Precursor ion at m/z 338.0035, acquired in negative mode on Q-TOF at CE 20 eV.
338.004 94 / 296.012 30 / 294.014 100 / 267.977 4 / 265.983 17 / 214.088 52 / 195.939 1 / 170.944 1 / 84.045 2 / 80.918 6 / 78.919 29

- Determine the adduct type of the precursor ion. [M-H]-
- Which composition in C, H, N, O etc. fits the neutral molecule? C14H14BrNO4
- Interpreted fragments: 294.014 C13H13BrNO2-; 214.088 C13H12NO2-; 78.919 Br-
- Which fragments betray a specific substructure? 78.919 = bromide
- Structural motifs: carboxylic acid; amide; benzene ring; aryl bromide
- Library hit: 1-[(8-bromo-3,4-dihydro-2H-1-benzopyran-4-yl)carbamoyl]cyclopropane-1-carboxylic acid
- What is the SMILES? O=C(O)C1(C(=O)NC2CCOc3c(Br)cccc32)CC1
